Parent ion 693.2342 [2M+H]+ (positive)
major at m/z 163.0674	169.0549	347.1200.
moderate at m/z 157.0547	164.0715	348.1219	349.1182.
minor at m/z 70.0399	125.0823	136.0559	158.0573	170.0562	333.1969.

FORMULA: C14H15FN8S
SMILES: Cc1ccc(F)c(-n2nnnc2CSc2nnc(N)n2C2CC2)c1
INSTRUMENT: Bruker timsTOF Pro 2
COLLISION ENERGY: stepped 20/40/60 eV
CCS: 245.7
